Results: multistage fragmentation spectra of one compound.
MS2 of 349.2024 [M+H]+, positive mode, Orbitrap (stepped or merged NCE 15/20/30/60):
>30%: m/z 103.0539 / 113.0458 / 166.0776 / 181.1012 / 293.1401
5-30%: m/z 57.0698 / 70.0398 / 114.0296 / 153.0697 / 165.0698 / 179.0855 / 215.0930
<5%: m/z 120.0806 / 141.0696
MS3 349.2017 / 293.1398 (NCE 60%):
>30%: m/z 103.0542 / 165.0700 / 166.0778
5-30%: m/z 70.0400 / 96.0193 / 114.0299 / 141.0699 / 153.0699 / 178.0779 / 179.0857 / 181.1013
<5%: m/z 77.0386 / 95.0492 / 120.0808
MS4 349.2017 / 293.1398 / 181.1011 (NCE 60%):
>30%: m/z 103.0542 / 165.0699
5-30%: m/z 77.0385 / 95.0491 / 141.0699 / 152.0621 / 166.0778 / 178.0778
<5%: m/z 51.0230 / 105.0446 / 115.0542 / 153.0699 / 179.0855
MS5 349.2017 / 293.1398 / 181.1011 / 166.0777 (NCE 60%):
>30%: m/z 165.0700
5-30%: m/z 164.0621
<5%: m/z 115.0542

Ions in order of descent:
C21H25N4O+, minus C4H8 gives C17H17N4O+, minus C3H4N4O gives C14H13+, minus CH3 gives C13H10+
1. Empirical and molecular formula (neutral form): C21H24N4O
2. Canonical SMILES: CC(C)(C)n1cnc(C(=O)NCC(c2ccccc2)c2ccccc2)n1
